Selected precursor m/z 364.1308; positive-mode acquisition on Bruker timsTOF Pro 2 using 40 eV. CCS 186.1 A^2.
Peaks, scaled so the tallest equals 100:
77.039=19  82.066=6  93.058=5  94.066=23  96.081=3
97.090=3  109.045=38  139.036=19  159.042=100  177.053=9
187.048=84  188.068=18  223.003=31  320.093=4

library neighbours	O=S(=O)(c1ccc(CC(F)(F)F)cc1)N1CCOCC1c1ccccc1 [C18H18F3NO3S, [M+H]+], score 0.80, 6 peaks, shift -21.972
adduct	[M+NH4]+
neutral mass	346.0963
candidate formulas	C15H17F3N2O2S (+2.0 ppm), C13H20ClN4O3P (+2.4 ppm), C10H13ClF2N10 (-3.3 ppm), C18H16F2N2OS (+5.3 ppm); 102 CHNOPSFCl formulas within 10 ppm
formula	C15H17F3N2O2S
fragments	223.003 C8H6F3O2S+; 159.042 C8H6F3+; 77.039 C6H5+
name	N-(1-cyano-1-cyclopropylethyl)-N-methyl-4-(2,2,2-trifluoroethyl)benzene-1-sulfonamide
smiles	N#CC(C)(C1CC1)N(C)S(=O)(=O)c1ccc(CC(F)(F)F)cc1
